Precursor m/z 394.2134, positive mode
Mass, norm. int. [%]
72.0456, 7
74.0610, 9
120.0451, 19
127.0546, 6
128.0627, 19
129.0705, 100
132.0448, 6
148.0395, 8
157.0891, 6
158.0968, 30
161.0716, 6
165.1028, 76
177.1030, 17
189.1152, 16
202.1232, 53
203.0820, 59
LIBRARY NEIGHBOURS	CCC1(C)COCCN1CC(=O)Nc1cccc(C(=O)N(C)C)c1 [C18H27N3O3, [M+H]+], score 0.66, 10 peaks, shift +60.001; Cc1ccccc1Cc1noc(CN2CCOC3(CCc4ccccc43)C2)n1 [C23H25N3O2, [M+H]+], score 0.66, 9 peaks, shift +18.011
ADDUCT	[M+H]+
FORMULA	C23H27N3O3
FRAGMENTS	203.0820 C11H11N2O2+, 165.1028 C9H13N2O+, 129.0705 C10H9+
GROUPS	amide, tertiary amine, benzene ring, morpholine
SMILES	CN(C)C(=O)c1cccc(NC(=O)CN2CCOC3(CCc4ccccc43)C2)c1
INSTRUMENT	Bruker timsTOF Pro 2
COLLISION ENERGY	40 eV
CCS	202.8
